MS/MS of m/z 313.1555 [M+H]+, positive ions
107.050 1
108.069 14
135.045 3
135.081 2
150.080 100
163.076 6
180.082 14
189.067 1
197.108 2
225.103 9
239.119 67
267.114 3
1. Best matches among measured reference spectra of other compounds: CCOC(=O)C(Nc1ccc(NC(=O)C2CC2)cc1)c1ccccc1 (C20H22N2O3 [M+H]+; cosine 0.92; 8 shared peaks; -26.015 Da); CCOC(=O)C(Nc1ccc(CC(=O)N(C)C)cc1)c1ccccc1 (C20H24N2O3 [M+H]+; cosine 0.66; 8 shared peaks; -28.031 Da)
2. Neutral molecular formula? C18H20N2O3
3. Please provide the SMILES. c1cc(NC(C(=O)OCC)c2ccccc2)ccc1NC(C)=O
4. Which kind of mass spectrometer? Bruker timsTOF Pro 2
5. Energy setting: 20 eV
6. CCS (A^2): 179.2
